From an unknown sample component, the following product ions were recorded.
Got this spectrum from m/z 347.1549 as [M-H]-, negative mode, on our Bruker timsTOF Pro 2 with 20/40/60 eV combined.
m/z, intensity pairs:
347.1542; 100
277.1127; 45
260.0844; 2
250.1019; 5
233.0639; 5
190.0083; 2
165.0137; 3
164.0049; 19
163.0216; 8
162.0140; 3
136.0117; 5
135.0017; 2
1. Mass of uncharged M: 348.1620
2. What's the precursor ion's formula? C17H23N4O2S-
3. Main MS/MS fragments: 277.1127 C13H17N4OS-; 250.1019 C12H16N3OS-
4. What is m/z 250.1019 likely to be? C12H16N3OS-
5. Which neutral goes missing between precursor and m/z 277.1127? C4H6O
6. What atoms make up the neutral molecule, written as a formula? C17H24N4O2S
7. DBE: 8
8. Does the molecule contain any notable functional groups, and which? amide, primary amine, benzene ring, thiazole
9. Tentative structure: CCCC(=O)Nc1nc2ccc(NC(=O)C(C)(N)CCC)cc2s1
